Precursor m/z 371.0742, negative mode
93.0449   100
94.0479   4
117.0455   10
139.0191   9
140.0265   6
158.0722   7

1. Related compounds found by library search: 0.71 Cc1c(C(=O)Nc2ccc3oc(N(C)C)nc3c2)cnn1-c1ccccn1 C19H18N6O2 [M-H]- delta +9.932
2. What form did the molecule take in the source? [M-H]-
3. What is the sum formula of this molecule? C18H17ClN4OS
4. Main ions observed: 158.0722 C9H8N3-, 140.0265 C7H7ClN-, 93.0449 C5H5N2-
5. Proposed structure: CSCc1cc(NC(=O)c2cnn(-c3ccccn3)c2C)ccc1Cl
6. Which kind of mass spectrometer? Bruker timsTOF Pro 2
7. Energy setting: 60 eV
8. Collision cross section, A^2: 203.8
